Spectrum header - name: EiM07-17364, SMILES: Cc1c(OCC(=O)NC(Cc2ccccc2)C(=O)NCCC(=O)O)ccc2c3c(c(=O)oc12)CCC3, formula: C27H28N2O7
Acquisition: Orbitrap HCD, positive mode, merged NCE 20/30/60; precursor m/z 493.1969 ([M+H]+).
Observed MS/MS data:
strong (>30%): 90.0547 [C3H8NO2+] 105.0695 [C8H9+] 120.0806 [C8H10N+] 132.0805 [C9H10N+] 201.0905 [C13H13O2+] 229.0858 [C14H13O3+] 376.1547 [C23H22NO4+]
medium (5-30%): 91.0539 [C7H7+] 117.0570 [C8H7N+] 117.0695 [C9H9+] 118.0773 161.0835 [C10H11NO+] 171.0801 [C12H11O+] 217.0856 [C13H13O3+] 404.1499 [C24H22NO5+]
weak (<5%): 72.0441 [C3H6NO+] 103.0539 [C8H7+] 115.0538 [C9H7+] 130.0648 [C9H8N+] 257.0812 [C15H13O4+]
